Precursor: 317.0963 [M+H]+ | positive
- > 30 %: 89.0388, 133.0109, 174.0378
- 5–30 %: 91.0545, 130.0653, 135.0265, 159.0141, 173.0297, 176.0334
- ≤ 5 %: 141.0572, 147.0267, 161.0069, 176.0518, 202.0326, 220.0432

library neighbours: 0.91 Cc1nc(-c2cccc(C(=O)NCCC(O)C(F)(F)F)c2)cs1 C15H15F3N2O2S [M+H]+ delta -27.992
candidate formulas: C14H21O4PS (-2.5 ppm), C16H16N2O3S (+2.7 ppm), C13H20ClF3OS (+4.7 ppm); 64 CHNOPSFCl formulas within 10 ppm
formula: C16H16N2O3S
fragments: 220.0432 C11H10NO2S+, 202.0326 C11H8NOS+, 174.0378 C10H8NS+, 173.0297 C10H7NS+, 159.0141 C9H5NS+, 130.0653 C9H8N+, 91.0545 C7H7+, 89.0388 C7H5+
rdbe: 10
groups: ester, lactam, benzene ring, thiazole
smiles: N1C(=O)CCC1COC(=O)c1cccc(-c2csc(C)n2)c1
instrument: Bruker timsTOF Pro 2
collision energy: 60 eV
ccs: 166.5
